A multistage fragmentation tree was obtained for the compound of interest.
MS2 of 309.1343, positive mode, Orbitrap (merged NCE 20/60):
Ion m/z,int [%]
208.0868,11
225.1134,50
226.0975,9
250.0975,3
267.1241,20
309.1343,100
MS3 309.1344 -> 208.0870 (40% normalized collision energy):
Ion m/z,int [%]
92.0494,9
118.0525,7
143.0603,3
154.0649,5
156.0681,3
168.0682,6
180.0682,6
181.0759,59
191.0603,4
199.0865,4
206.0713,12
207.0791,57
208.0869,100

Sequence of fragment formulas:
C17H17N4O2+ -(C4H7NO2)-> C13H10N3+
Adduct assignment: [M+H]+. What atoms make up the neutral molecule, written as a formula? C17H16N4O2. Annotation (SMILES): c1c(NC(C)=O)cc(-c2nc3ccccc3[nH]2)cc1NC(C)=O.
